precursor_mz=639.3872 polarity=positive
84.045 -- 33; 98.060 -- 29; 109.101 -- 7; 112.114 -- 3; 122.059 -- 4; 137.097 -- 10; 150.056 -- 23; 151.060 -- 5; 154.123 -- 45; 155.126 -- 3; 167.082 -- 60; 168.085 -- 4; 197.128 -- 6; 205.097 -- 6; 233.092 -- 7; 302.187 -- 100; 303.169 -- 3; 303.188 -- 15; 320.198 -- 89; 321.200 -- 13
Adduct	[2M+H]+
Formula	C17H25N3O3
Precursor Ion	C34H51N6O6+
Smiles	C1(C(C)(C)C)NC(=O)CCC1NC(=O)c1noc2c1CCCC2
Instrument	Bruker timsTOF Pro 2
Collision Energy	60 eV
Ccs	240.4
